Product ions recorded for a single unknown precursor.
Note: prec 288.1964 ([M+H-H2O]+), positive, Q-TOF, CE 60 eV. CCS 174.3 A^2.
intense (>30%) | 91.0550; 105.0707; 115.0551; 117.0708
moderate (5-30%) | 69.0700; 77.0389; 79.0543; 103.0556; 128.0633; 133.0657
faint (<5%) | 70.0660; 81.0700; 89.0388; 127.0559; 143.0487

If [M+H-H2O]+ is correct, the neutral compound is 288.1964 + 17.0033 = 305.1997 Da.
11 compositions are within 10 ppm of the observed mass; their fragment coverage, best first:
C18H27NO3 +1.9 ppm, 99%
C11H24FN7O2 +7.0 ppm, 46%
C12H28N5O2P +5.3 ppm, 45%
On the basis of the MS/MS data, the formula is C18H27NO3 (+1.9 ppm; 6 rings and double bonds).
The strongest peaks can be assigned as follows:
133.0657 C9H9O+, loss of C9H17NO
117.0708 C9H9+, loss of C9H17NO2
115.0551 C9H7+, loss of C9H19NO2
105.0707 C8H9+, loss of C10H17NO2
91.0550 C7H7+, loss of C11H19NO2; benzyl/tropylium
79.0543 C6H7+, loss of C12H19NO2
77.0389 C6H5+, loss of C12H21NO2; phenyl
Interpreted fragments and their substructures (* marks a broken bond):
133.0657 *C1(O)Cc2ccccc2C1
117.0708 *C1(*)Cc2ccccc2C1
115.0551 *C1(*)Cc2ccccc2C1
105.0707 *Cc1ccccc1C*
So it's CC(C)CCC(C)(O)CNC(=O)C1(O)Cc2ccccc2C1, which fits C18H27NO3.
